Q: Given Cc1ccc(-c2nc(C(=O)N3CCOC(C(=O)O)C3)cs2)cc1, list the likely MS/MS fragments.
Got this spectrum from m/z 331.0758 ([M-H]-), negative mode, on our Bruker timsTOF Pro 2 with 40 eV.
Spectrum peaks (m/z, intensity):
m/z & Intensity [%] \\
174.038 & 100 \\
86.026 & 6 \\
200.052 & 6 \\
170.028 & 3 \\
243.058 & 3 \\
271.057 & 2 \\
Ion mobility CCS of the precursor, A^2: 185.7
